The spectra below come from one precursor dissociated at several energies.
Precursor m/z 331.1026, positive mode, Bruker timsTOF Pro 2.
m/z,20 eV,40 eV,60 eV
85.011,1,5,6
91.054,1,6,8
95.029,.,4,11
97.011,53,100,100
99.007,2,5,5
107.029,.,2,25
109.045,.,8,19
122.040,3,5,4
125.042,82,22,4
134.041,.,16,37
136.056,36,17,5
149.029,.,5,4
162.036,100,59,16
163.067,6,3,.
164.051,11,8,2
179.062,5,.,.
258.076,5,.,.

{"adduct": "[M+H]+", "fragments": "125.042 C7H9S+, 109.045 C7H6F+, 97.011 C5H5S+, 95.029 C6H4F+", "formula": "C16H15FN4OS", "smiles": "CC(CNC(=O)c1cn(-c2ccc(F)cc2)nn1)c1ccsc1"}
